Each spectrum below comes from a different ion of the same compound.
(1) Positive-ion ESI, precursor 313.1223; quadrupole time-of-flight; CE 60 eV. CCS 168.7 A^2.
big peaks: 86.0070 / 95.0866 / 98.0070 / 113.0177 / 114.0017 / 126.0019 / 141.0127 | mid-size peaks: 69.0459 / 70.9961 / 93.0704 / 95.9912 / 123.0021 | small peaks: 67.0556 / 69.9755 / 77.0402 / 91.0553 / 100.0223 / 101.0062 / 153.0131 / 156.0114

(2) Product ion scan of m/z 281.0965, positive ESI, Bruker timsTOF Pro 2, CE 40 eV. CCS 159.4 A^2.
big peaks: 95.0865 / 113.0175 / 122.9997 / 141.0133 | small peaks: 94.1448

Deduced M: 312.1150 from 313.1223 as [M+H]+, 312.1154 from 281.0965 as [M+H-CH3OH]+.
Q: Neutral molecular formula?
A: C14H20N2O4S
Q: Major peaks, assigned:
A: from the [M+H]+ precursor, 141.0127 C5H5N2OS+; 126.0019 C5H4NOS+; 113.0177 C4H5N2S+; 95.0866 C7H11+; 86.0070 C3H4NS+
Q: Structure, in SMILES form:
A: O=C(NC1(C(=O)O)CCCCCC1)c1scnc1COC
